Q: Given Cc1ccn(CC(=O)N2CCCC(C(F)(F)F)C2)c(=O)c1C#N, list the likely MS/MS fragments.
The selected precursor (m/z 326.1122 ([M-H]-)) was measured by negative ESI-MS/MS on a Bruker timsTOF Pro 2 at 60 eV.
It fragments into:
65.998: 2
89.015: 87 <C5HN2->
90.035: 12 <C6H4N->
104.038: 20 <C6H4N2->
105.022: 30 <C6H3NO->
117.045: 12 <C7H5N2->
117.053: 2 <C6H7F2->
118.030: 35 <C7H4NO->
119.025: 4 <C6H3N2O->
131.025: 3 <C7H3N2O->
132.034: 100
133.041: 6 <C7H5N2O->
133.047: 2
145.040: 26 <C8H5N2O->
